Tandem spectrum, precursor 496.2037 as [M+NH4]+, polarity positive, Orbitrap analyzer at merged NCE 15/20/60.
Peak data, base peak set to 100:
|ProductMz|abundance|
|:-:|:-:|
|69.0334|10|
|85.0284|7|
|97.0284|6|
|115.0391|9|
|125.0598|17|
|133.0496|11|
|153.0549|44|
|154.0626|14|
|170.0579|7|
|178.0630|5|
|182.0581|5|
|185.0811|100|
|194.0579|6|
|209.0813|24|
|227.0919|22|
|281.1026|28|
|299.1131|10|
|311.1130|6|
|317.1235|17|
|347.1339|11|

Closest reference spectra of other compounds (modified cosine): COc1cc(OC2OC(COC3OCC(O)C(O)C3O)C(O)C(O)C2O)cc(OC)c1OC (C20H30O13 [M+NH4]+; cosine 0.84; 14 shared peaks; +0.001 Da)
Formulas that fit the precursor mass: C16H35ClN4O6S2 (+2.6 ppm), C29H28ClFO3 (-2.6 ppm), C20H30O13 (+2.6 ppm); 163 CHNOPSFCl formulas within 5 ppm
Molecular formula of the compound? C20H30O13
Precursor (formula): C20H34NO13+
Annotation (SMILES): COc1cc(OC2OC(COC3OCC(O)(CO)C3O)C(O)C(O)C2O)cc(OC)c1OC
Which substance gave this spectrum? Kelampayoside A
